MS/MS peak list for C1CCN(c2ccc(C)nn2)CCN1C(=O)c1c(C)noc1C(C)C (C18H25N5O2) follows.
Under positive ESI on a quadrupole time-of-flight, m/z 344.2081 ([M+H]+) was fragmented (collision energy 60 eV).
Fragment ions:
mass=71.0483;height=61
mass=82.0286;height=999
mass=82.0645;height=59
mass=93.0445;height=73
mass=95.0602;height=123
mass=110.0711;height=110
mass=122.0715;height=387
mass=134.0715;height=68
mass=136.0868;height=156
mass=148.0869;height=158
mass=150.1027;height=163
mass=152.0701;height=492
CCS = 178.1
